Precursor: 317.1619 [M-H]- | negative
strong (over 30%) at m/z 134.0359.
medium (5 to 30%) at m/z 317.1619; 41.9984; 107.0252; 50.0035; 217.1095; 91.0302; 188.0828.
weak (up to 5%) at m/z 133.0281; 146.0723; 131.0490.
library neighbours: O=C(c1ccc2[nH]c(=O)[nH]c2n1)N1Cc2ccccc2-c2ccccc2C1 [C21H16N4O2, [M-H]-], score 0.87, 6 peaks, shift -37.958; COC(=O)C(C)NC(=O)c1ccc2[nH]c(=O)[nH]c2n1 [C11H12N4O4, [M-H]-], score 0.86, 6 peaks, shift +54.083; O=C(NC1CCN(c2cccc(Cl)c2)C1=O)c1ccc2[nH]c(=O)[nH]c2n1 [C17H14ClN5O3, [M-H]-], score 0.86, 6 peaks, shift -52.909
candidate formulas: C16H22N4O3 (0.0 ppm), C11H23ClN8O (+2.6 ppm), C11H25F3N4OS (-3.0 ppm); 14 CHNOPSFCl formulas within 5 ppm
formula: C16H22N4O3
precursor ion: C16H21N4O3-
groups: amide; pyridine; piperidine; imidazole
smiles: CCCOCC(=O)N1CCC(n2c(=O)[nH]c3cccnc32)CC1
instrument: Orbitrap ID-X, MSn scans merged into one pseudo-MS2
collision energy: merged NCE 20/40/45/60
